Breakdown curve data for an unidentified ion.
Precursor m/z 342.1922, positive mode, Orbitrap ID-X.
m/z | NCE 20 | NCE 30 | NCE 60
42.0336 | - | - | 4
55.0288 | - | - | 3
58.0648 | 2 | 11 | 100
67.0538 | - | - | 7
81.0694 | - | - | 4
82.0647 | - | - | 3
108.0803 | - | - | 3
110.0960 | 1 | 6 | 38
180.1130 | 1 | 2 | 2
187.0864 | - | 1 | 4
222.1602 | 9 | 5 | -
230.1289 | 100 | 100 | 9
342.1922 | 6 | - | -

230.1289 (C13H16N3O+) is most intense at low collision energy but is overtaken by 58.0648 (C3H8N+) at high collision energy.
{"adduct": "[M+H]+", "fragments": "230.1289 C13H16N3O+, 110.0960 C7H12N+, 58.0648 C3H8N+", "formula": "C18H23N5O2", "smiles": "n1oc(CN2CCCC(COc3cc(C#N)ccn3)C2)nc1C(C)C"}
